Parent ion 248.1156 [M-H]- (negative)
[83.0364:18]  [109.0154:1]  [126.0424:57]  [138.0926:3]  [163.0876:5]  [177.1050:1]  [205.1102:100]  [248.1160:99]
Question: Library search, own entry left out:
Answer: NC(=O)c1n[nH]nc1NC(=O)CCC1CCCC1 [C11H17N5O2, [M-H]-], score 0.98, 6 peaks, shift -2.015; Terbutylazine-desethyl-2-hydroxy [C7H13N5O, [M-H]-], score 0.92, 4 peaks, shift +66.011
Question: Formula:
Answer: C11H15N5O2
Question: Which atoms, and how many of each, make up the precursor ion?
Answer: C11H14N5O2-
Question: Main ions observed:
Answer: 205.1102 C10H13N4O-; 138.0926 C8H12NO-; 126.0424 C3H4N5O-; 83.0364 C2H3N4-
Question: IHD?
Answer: 7
Question: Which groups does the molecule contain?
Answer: amide
Question: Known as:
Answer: 4-[2-(cyclohex-2-en-1-yl)acetamido]-1H-1,2,3-triazole-5-carboxamide
Question: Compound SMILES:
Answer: NC(=O)c1[nH]nnc1NC(=O)CC1C=CCCC1
Question: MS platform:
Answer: Bruker timsTOF Pro 2
Question: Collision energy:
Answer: stepped 20/40/60 eV
Question: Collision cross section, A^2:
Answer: 158.7
